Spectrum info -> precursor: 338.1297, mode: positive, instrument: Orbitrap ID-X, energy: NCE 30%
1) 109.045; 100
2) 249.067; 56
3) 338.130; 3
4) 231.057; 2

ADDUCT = [M+H]+
NEUTRAL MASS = 337.1227
CANDIDATE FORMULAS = C12H24N3O4PS (-0.3 ppm), C19H16FN3O2 (-0.7 ppm), C20H20NO2P (-2.2 ppm), C12H16FN9S (-2.7 ppm), C10H19N5O8 (-2.8 ppm); 31 CHNOPSFCl formulas within 5 ppm
FORMULA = C19H16FN3O2
GROUPS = amide, benzene ring, aryl fluoride
SMILES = CN(C(=O)c1ccc(=O)n(Cc2ccc(F)cc2)n1)c1ccccc1
